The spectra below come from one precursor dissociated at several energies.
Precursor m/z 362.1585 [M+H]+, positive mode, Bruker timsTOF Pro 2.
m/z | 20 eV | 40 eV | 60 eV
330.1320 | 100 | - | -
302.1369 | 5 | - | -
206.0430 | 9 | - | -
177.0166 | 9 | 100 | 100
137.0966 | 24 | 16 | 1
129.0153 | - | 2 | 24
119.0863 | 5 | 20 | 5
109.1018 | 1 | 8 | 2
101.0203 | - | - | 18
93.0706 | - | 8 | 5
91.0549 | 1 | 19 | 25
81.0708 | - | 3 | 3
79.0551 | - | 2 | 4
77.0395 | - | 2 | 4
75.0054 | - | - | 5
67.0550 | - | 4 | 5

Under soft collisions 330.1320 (C16H19F3NO3+) leads; under hard collisions 177.0166 (C7H4F3O2+) leads.
Q: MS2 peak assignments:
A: 330.1320 C16H19F3NO3+, 177.0166 C7H4F3O2+, 137.0966 C9H13O+
Q: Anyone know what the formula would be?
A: C17H22F3NO4
Q: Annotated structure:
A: COC(=O)C(CNC(=O)c1c(C(F)(F)F)coc1C)CC1CCCC1
